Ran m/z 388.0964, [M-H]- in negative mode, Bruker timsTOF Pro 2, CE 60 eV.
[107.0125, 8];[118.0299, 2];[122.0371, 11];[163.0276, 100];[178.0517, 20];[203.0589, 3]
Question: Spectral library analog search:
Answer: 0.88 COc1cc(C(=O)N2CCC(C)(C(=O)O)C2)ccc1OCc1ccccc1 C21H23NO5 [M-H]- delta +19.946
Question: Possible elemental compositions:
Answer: C20H20ClNO5 (+1.7 ppm), C15H26ClF2NO2S2 (-6.4 ppm), C12H21ClFN3O8 (+9.1 ppm); 150 CHNOPSFCl formulas within 10 ppm
Question: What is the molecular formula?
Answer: C20H20ClNO5
Question: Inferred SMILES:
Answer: COc1cc(C(=O)N2CCC(C(=O)O)C2)ccc1OCc1ccc(Cl)cc1
